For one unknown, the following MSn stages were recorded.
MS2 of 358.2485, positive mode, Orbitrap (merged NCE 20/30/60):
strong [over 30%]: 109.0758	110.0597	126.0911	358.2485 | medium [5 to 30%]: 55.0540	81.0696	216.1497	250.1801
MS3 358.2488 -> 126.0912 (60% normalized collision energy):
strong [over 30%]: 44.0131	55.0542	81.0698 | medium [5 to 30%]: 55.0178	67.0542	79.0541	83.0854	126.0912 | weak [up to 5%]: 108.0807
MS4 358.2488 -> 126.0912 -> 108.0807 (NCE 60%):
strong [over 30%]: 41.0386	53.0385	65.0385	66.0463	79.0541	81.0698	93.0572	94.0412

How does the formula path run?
C21H32N3O2+ -(C14H20N2O)-> C7H12NO+ -(H2O)-> C7H10N+
Q: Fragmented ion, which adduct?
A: [M+H]+
Q: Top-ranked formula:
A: C21H31N3O2
Q: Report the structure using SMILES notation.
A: O=C(CC1CCCCC1)NC1CCC(C(=O)NCc2ccccn2)CC1
